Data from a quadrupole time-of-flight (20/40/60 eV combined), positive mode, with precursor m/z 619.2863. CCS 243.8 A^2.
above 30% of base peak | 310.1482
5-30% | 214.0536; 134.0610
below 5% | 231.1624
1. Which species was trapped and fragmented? [2M+H]+
2. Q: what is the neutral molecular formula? C16H23NO3S
3. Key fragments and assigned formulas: 310.1482 C16H24NO3S+; 214.0536 C9H12NO3S+; 134.0610 C8H8NO+
4. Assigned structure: CS(=O)(=O)Cc1ccc(C(=O)NC2CCCCCC2)cc1
5. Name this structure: N-cycloheptyl-4-(methanesulfonylmethyl)benzamide
